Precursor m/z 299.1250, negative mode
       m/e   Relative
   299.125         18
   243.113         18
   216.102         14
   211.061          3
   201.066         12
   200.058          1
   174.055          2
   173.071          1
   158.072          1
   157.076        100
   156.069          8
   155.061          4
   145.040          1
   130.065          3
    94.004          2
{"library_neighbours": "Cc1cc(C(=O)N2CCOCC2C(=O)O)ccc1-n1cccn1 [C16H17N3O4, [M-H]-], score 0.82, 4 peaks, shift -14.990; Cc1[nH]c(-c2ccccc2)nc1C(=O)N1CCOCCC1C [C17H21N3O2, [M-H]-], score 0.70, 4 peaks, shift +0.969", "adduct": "[M-H]-", "neutral_mass": "300.1335", "candidate_formulas": "C13H20N2O6 (+0.5 ppm), C13H26ClFO2S (-1.1 ppm), C10H21FN2O7 (-3.3 ppm), C14H16N6O2 (-4.0 ppm); 20 CHNOPSFCl formulas within 5 ppm", "formula": "C14H16N6O2", "fragments": "216.102 C13H14NO2-; 211.061 C11H7N4O-; 157.076 C10H9N2-; 156.069 C10H8N2-; 155.061 C10H7N2-; 130.065 C9H8N-", "smiles": "N1C(C)=C(C(=O)OC(C)C)C(c2cccnc2)n2nnnc21", "instrument": "Orbitrap ID-X", "collision_energy": "NCE 30%"}
